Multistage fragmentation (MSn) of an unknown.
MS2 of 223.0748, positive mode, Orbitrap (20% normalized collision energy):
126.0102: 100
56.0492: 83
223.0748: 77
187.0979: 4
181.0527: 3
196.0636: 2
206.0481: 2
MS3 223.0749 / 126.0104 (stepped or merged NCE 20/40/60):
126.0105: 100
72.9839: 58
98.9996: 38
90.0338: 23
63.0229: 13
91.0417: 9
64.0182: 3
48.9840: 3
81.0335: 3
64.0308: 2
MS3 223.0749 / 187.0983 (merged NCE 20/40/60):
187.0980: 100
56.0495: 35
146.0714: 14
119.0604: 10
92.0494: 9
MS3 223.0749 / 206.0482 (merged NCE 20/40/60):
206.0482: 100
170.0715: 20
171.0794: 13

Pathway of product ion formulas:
C10H12ClN4+, minus C4H7N3 gives C6H5ClN+
C10H12ClN4+, minus ClH gives C10H11N4+
C10H12ClN4+, minus H3N gives C10H9ClN3+
Ionization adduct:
[M+H]+
Molecular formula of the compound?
C10H11ClN4
What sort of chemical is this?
Pyridines and derivatives / Halopyridines
Predicted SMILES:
CC(=NC#N)N(C)Cc1ccc(Cl)nc1
Which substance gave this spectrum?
Acetamiprid
